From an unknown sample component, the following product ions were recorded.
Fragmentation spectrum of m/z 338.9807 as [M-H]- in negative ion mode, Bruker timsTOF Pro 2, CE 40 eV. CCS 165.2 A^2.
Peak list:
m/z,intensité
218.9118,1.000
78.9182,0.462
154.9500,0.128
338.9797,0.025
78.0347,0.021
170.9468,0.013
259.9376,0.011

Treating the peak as [M-H]- leaves a neutral of 338.9807 + 1.0073 = 339.9880 Da.
Allowing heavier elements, C13H13BrN2O2S fits at -0.4 ppm (RDBE 8).
Observed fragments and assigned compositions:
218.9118 C6H4BrO2S-, loss of C7H8N2
154.9500 C6H4Br-, loss of C7H8N2O2S
78.9182 Br-, loss of C13H12N2O2S; bromide
What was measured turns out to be c1ccc(S(=O)(=O)NC(C)c2ccncc2)cc1Br, i.e. C13H13BrN2O2S.
